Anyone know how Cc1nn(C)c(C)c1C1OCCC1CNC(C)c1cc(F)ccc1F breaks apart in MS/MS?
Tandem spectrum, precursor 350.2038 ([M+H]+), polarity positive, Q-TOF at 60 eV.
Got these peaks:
Peak;Mass;Rel. Int.;ion
1;101.0398;0.62;
2;121.0456;0.79;
3;123.0926;0.31;
4;135.0925;0.51;
5;141.0521;1.00;C8H7F2+
6;149.1082;0.29;
7;151.1234;0.37;C9H15N2+
8;181.1343;0.38;C10H17N2O+
